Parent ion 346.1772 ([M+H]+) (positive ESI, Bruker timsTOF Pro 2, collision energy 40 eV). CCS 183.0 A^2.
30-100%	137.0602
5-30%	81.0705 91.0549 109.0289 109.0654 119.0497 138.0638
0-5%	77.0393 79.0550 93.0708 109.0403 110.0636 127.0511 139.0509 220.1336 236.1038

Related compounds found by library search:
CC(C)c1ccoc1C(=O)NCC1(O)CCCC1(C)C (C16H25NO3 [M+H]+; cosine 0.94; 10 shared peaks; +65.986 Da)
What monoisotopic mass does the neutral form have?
345.1689
Formulas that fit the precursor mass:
C9H25FN7O4P (+2.8 ppm), C18H23N3O4 (+3.1 ppm), C9H22F3N9S (+8.2 ppm), C12H28FN3O5S (-10.0 ppm); 48 CHNOPSFCl formulas within 10 ppm
State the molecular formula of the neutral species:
C18H23N3O4
State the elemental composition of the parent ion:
C18H24N3O4+
Main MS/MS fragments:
137.0602 C8H9O2+, 127.0511 C5H7N2O2+, 119.0497 C8H7O+, 109.0654 C7H9O+, 91.0549 C7H7+, 81.0705 C6H9+, 79.0550 C6H7+, 77.0393 C6H5+
List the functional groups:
carboxylic acid, amide, piperidine, furan, pyrazole
Structure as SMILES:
Cc1c(C(=O)O)cnn1C1CCN(C(=O)c2occc2C(C)C)CC1
